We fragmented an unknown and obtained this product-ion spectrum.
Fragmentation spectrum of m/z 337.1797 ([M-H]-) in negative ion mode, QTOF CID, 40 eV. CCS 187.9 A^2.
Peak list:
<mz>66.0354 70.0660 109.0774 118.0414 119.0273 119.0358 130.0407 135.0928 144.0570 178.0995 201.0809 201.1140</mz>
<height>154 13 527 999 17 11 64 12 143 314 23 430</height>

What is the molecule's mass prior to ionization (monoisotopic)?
338.1855
m/z 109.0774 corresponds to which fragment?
C6H9N2-
What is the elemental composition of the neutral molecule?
C18H22N6O
Structure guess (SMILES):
C(#N)c1cccnc1N1CCCN(C(=O)c2cc(CCC)n[nH]2)CC1
Q: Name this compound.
2-[4-(3-propyl-1H-pyrazole-5-carbonyl)-1,4-diazepan-1-yl]pyridine-3-carbonitrile
